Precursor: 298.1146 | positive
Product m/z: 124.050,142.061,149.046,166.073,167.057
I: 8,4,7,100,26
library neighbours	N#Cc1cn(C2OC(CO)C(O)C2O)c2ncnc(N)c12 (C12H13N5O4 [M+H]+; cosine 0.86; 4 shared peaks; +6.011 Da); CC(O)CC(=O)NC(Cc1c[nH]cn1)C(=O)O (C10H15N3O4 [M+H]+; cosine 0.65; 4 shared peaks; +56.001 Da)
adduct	[M]+
formula	C11H16N5O5+
fragments	166.073 C6H8N5O+, 149.046 C6H5N4O+
class	Nucleosides, nucleotides, and analogues / Purine nucleosides
smiles	Cn1c[n+](C2OC(CO)C(O)C2O)c2[nH]c(N)nc(=O)c21
name	2-amino-9-[(2R,3R,4S,5R)-3,4-dihydroxy-5-(hydroxymethyl)oxolan-2-yl]-7-methyl-6-oxo-1H-purin-7-ium-1-ide
instrument	Orbitrap ID-X
collision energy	merged NCE 15/20/60
